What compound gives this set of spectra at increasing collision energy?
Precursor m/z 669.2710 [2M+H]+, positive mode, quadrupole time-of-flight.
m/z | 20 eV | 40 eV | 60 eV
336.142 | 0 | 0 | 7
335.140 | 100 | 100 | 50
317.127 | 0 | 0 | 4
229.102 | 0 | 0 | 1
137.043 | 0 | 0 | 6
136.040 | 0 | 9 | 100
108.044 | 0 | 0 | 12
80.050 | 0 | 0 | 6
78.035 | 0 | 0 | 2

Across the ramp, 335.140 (C20H19N2O3+) is the base peak at the low end and 136.040 (C7H6NO2+) at the high end.
formula: C20H18N2O3
smiles: Cc1ccc(Oc2ccccc2NC(=O)c2ccn(C)c(=O)c2)cc1
